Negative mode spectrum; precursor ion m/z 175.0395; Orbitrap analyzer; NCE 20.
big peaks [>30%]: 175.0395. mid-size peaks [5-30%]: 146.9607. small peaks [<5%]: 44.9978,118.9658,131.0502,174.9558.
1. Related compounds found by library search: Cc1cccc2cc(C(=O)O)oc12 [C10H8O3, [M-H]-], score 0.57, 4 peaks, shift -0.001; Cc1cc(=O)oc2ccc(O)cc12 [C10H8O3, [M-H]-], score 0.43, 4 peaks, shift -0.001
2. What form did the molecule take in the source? [M-H]-
3. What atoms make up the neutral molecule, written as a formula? C10H8O3
4. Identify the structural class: Phenylpropanoids and polyketides > Coumarins and derivatives > Hydroxycoumarins
5. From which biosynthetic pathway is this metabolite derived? Shikimates and Phenylpropanoids; Coumarins
6. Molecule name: 4-methylumbelliferone
7. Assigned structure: Cc1cc(=O)oc2cc(O)ccc12
